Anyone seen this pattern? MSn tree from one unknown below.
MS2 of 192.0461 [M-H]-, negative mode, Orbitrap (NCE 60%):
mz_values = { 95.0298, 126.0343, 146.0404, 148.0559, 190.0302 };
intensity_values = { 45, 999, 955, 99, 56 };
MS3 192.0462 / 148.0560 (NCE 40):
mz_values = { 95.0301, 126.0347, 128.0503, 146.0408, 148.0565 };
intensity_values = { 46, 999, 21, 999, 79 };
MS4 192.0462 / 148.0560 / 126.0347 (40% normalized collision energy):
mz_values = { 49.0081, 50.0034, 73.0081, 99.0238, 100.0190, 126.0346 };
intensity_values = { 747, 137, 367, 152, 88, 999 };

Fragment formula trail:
C10H7FNO2-, minus CO2 gives C9H7FN-, minus FH3 gives C9H4N-
So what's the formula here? C10H8FNO2. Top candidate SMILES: O=C(O)Cc1c[nH]c2cc(F)ccc12. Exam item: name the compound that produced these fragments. 6-Fluoroindole-3-acetic acid.
